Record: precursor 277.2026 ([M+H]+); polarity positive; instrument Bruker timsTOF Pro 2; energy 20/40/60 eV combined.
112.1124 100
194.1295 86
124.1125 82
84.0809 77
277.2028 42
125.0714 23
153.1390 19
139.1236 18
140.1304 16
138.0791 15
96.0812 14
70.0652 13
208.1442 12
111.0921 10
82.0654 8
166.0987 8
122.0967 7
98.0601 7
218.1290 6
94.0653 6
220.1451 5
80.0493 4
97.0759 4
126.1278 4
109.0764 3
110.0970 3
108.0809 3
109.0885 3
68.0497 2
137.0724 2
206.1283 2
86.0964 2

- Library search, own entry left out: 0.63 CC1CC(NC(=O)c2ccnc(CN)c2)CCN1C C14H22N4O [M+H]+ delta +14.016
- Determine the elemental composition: C15H24N4O
- Give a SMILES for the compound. CCc1cc(O)nc(CN(CC2CCCN2)C2CC2)n1
